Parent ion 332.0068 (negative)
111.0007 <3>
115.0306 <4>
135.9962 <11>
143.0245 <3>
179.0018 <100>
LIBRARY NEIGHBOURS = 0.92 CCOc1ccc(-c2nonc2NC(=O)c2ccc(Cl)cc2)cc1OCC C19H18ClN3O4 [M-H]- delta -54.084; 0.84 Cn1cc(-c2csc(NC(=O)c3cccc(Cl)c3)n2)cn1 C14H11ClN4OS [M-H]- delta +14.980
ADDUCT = [M-H]-
NEUTRAL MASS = 333.0139
FORMULA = C15H9ClFN3OS
SMILES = O=C(Nc1nc(-c2ccc(F)cc2)ns1)c1cccc(Cl)c1
NAME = 3-chloro-N-[3-(4-fluorophenyl)-1,2,4-thiadiazol-5-yl]benzamide
INSTRUMENT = Bruker timsTOF Pro 2
COLLISION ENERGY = 60 eV
CCS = 173.9
